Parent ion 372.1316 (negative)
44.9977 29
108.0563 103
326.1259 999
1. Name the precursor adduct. [M+HCOO]-
2. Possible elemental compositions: C15H25Cl2F2N (+0.6 ppm), C16H17N5O3 (+0.8 ppm), C11H20F3N5OS (-2.0 ppm), C16H25NO2S2 (+2.2 ppm); 22 CHNOPSFCl formulas within 5 ppm
3. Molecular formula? C16H17N5O3
4. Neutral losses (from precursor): CH2O2 (formic acid from the adduct) to 326.1259
5. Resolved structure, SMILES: O=C(Nc1ccc2c(c1)OCO2)N1CC(n2cc(C3CC3)nn2)C1
6. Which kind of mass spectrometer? Orbitrap ID-X
7. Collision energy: NCE 20
